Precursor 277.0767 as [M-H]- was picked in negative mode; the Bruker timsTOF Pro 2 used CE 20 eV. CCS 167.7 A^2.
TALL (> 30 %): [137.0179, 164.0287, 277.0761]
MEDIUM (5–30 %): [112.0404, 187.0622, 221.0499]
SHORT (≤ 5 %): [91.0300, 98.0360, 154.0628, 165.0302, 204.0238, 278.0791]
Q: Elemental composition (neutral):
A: C12H14N4O2S
Q: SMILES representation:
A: CCC(=O)NCC(=O)Nc1nc(-c2ccc[nH]2)cs1
